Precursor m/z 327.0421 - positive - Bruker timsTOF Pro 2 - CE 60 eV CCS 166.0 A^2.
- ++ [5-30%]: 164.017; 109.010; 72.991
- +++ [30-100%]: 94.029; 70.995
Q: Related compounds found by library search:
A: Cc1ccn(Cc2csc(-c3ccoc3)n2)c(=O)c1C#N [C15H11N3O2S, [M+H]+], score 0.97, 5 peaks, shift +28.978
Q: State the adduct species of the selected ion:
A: [M+H]+
Q: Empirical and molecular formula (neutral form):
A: C14H9F3N2O2S
Q: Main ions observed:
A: 94.029 C5H4NO+
Q: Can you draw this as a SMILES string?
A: O=c1ccc(C(F)(F)F)cn1Cc1csc(-c2ccoc2)n1
